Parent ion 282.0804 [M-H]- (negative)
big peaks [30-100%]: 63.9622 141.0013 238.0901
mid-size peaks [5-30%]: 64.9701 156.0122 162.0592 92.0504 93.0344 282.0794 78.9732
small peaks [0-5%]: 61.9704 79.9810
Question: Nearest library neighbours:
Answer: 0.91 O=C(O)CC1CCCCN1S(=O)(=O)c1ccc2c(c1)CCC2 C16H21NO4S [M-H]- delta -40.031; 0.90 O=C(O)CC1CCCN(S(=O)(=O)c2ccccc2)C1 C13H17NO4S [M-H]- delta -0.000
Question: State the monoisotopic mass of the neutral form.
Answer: 283.0878
Question: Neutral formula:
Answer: C13H17NO4S
Question: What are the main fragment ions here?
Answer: 238.0901 C12H16NO2S-; 162.0592 C6H12NO2S-; 156.0122 C6H6NO2S-; 141.0013 C6H5O2S-; 93.0344 C6H5O-; 78.9732 HNO2S-; 64.9701 HO2S-; 63.9622 O2S-
Question: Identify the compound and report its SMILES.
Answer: CC1CCCN(S(=O)(=O)c2ccc(C(=O)O)cc2)C1
Question: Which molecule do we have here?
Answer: 4-[(3-methylpiperidin-1-yl)sulfonyl]benzoic acid
Question: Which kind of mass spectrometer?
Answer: Orbitrap ID-X, MSn scans merged into one pseudo-MS2
Question: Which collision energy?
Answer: NCE 20/30/40/60 merged
